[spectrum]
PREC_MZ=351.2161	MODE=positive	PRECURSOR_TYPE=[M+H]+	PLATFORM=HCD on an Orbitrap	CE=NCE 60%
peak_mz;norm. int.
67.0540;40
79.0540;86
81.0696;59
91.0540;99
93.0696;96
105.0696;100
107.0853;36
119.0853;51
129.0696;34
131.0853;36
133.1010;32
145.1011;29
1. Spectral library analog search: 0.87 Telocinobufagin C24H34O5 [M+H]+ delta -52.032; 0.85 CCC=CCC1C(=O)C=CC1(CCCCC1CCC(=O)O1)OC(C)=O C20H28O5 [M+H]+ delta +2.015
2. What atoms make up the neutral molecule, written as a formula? C20H30O5
3. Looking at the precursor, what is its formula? C20H31O5+
4. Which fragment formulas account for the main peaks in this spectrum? 105.0696 C8H9+; 93.0696 C7H9+; 91.0540 C7H7+
5. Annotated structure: CCC=CCC1=C(CCCCC(CCC(=O)O)OC(C)=O)CCC1=O
